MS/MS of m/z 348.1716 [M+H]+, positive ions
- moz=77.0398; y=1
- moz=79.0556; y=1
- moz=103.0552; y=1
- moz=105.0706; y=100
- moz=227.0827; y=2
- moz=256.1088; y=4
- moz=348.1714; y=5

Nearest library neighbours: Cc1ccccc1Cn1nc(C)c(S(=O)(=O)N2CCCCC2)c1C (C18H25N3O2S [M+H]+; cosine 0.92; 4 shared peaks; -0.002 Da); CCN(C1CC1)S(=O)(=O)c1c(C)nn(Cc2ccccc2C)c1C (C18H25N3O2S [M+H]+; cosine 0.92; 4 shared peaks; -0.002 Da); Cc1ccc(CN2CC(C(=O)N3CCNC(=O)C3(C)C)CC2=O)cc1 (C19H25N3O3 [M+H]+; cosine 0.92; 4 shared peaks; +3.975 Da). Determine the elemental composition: C21H21N3O2. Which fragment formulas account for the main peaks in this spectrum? 256.1088 C14H14N3O2+, 105.0706 C8H9+. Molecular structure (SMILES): Cc1ccc(CN2CC(c3nc(-c4ccc(C)cc4)no3)CC2=O)cc1. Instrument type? Bruker timsTOF Pro 2. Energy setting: 20 eV. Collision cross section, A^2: 188.7.
